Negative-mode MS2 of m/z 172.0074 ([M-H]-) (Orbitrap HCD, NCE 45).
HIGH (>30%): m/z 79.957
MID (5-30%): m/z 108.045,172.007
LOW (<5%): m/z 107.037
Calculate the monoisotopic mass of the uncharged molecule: 173.0147
Based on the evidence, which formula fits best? C6H7NO3S
Notes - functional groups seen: aniline nitrogen, sulfonic acid, benzene ring
What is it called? 2-Aminobenzenesulfonic acid
Canonical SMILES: Nc1ccccc1S(=O)(=O)O
